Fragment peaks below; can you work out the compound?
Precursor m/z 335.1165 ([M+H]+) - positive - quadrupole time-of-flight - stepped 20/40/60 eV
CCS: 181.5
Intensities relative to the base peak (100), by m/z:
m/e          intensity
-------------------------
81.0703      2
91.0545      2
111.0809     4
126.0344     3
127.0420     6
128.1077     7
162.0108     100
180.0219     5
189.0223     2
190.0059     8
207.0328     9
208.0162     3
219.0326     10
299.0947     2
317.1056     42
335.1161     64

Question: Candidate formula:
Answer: C17H19ClN2O3
Question: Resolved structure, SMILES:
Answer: O=C(NCC1(CO)CCOCC1)c1ccc2ccc(Cl)cc2n1
